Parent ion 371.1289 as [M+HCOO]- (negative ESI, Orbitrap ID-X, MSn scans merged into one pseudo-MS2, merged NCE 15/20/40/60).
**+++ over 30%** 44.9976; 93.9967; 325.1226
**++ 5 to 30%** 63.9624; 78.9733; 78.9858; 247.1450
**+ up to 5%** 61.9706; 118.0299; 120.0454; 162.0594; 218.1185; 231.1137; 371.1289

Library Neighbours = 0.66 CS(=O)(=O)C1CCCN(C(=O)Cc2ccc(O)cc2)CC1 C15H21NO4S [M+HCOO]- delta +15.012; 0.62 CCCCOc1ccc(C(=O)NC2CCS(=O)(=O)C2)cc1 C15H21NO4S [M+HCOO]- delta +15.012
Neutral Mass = 326.1300
Candidate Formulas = C15H22N2O4S (+2.1 ppm), C17H24Cl2N2 (-2.9 ppm), C14H24ClFO5 (+3.3 ppm), C8H17ClF2N10 (+3.9 ppm); 28 CHNOPSFCl formulas within 5 ppm
Formula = C15H22N2O4S
Class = Organoheterocyclic compounds / Piperidines
Smiles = COc1ccc(CNC(=O)C2CCN(S(C)(=O)=O)CC2)cc1
